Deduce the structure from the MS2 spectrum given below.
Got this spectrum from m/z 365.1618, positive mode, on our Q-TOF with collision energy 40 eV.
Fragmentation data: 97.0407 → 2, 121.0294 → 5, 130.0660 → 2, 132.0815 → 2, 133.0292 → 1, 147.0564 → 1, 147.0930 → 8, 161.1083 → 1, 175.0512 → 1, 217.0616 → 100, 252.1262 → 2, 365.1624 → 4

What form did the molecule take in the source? [M+H]+
State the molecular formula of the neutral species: C20H20N4O3
Give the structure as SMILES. Cc1nc(COc2ccc(C(=O)N3CCCC3c3ccncc3)cc2)no1
